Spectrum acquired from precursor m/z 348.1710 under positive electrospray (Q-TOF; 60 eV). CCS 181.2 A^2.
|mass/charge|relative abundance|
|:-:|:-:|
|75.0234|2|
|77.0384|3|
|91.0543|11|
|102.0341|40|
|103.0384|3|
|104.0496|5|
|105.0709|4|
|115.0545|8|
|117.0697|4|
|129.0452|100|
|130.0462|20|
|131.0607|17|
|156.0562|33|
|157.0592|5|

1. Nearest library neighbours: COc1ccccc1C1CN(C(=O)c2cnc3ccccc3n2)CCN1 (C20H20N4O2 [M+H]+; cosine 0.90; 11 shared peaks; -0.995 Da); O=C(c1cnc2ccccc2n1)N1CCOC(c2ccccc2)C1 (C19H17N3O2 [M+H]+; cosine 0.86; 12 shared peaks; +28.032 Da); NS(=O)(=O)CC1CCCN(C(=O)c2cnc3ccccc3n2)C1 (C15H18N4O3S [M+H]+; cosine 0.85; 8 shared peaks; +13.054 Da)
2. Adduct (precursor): [M+H]+
3. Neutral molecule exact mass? 347.1634
4. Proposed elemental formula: C21H21N3O2
5. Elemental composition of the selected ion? C21H22N3O2+
6. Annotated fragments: 156.0562 C9H6N3+; 131.0607 C8H7N2+; 129.0452 C8H5N2+; 115.0545 C9H7+; 91.0543 C7H7+
7. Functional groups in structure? amide, benzene ring, morpholine
8. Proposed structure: CC1COC(c2ccccc2)C(C)N1C(=O)c1cnc2ccccc2n1
